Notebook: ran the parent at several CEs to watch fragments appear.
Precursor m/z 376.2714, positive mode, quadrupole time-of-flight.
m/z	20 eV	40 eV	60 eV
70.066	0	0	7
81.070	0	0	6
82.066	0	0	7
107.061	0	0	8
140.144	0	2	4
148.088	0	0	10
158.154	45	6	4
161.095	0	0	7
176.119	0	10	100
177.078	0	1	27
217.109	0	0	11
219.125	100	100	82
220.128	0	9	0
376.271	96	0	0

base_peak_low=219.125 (C11H15N4O+); base_peak_high=176.119 (C10H14N3+)
adduct: [M+H]+
fragments: 219.125 C11H15N4O+, 217.109 C11H13N4O+, 177.078 C8H9N4O+, 176.119 C10H14N3+, 158.154 C9H20NO+
formula: C20H33N5O2
smiles: Cc1cc(CNC(=O)N2CCCC(CO)(C(C)C)C2)nc(N2CCCC2)n1
